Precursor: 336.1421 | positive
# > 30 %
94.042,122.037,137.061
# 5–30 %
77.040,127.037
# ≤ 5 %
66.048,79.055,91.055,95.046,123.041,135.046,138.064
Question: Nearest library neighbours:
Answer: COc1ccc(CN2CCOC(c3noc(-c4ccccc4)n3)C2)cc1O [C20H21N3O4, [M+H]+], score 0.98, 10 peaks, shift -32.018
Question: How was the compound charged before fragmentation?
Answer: [M+H]+
Question: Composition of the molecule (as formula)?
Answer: C18H19F2NO3
Question: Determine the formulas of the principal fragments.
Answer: 127.037 C7H5F2+, 66.048 C5H6+
Question: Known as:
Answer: 4-{[2-(2,4-difluorophenyl)morpholin-4-yl]methyl}-2-methoxyphenol
Question: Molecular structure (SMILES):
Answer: COc1cc(CN2CCOC(c3ccc(F)cc3F)C2)ccc1O
Question: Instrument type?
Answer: Bruker timsTOF Pro 2
Question: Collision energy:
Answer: 60 eV
Question: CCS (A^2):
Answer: 179.9
